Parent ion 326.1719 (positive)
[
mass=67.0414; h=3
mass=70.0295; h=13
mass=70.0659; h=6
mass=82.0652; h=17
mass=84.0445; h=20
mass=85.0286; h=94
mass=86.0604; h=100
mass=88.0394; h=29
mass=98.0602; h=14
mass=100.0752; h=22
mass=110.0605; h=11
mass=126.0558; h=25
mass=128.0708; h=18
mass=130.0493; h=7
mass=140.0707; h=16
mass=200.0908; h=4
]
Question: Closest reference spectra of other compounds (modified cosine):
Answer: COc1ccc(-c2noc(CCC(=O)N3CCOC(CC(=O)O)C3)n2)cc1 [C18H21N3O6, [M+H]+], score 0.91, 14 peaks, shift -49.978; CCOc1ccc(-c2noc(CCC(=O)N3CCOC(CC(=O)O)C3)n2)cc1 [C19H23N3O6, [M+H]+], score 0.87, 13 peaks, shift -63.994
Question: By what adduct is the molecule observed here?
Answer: [M+H]+
Question: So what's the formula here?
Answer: C15H23N3O5
Question: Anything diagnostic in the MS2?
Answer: 100.0752 = methylene-morpholinium
Question: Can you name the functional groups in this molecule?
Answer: carboxylic acid, amide, morpholine
Question: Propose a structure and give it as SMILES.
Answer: CC(C)(C)c1noc(CCC(=O)N2CCOC(CC(=O)O)C2)n1
Question: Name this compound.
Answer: 2-{4-[3-(3-tert-butyl-1,2,4-oxadiazol-5-yl)propanoyl]morpholin-2-yl}acetic acid
Question: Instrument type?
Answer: Bruker timsTOF Pro 2
Question: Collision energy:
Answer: 60 eV
Question: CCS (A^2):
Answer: 179.2
